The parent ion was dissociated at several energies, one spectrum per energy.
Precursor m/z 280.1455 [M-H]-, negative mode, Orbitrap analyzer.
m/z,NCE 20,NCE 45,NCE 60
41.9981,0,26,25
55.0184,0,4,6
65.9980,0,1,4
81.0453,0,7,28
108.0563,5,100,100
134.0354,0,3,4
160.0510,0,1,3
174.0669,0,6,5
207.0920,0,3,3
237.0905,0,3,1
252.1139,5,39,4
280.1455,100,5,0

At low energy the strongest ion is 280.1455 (C17H18N3O-), but at high energy 108.0563 (C5H6N3-) outgrows it.
Question: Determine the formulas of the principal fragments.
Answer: 252.1139 C15H14N3O-; 108.0563 C5H6N3-; 81.0453 C4H5N2-; 41.9981 CNO-
Question: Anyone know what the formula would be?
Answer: C17H19N3O
Question: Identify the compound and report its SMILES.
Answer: Cc1ncc(NC(=O)C2(Cc3ccccc3)CCC2)cn1
